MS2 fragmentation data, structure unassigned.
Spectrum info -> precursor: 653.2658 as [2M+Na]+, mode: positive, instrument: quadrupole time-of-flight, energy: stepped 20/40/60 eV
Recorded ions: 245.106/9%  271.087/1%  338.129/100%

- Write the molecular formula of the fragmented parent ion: C34H36F2N6NaO4+
- Product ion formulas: 245.106 C12H15FN2NaO+
- What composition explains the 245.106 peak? C12H15FN2NaO+
- Which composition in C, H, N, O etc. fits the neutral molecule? C17H18FN3O2
- Proposed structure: Cc1cc(F)ccc1N1CCCC(NC(=O)c2ccc[nH]2)C1=O
